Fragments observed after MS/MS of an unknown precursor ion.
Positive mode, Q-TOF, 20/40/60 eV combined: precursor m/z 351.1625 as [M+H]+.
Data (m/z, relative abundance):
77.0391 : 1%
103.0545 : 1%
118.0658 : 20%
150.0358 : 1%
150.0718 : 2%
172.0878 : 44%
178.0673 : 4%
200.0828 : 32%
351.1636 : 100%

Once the [M+H]+ adduct is accounted for, M = 351.1625 - 1.0073 = 350.1552 Da.
Taking C20H19FN4O from the 61 candidates at 10 ppm (+2.7 ppm error, RDBE 13).
With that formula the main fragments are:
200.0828 C11H10N3O+, loss of C9H10FN
178.0673 C10H9FNO+, loss of C10H11N3
Fragments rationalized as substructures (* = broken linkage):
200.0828 *C(=O)Cc1nnc(-c2ccccc2)n1C
178.0673 *C(=O)N1CCCc2cccc(F)c21
This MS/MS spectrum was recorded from Cn1c(CC(=O)N2CCCc3cccc(F)c32)nnc1-c1ccccc1, which has the formula C20H19FN4O.
